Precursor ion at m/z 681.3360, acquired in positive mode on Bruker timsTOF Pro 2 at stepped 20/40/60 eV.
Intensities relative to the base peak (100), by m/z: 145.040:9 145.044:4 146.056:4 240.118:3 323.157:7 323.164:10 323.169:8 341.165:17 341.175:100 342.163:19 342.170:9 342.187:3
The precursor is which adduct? [2M+H]+. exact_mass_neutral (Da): 340.1648. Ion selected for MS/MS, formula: C34H41N12O4+. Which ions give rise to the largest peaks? 145.040 C8H5N2O+. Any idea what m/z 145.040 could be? C8H5N2O+. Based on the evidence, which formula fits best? C17H20N6O2. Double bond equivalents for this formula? 11. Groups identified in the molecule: amide; alcohol; benzene ring; piperidine; pyrazole. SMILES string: Cn1cnnc1CC1(O)CCCN(C(=O)c2cccc3[nH]ncc23)C1. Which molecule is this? 1-(1H-indazole-4-carbonyl)-3-[(4-methyl-4H-1,2,4-triazol-3-yl)methyl]piperidin-3-ol.
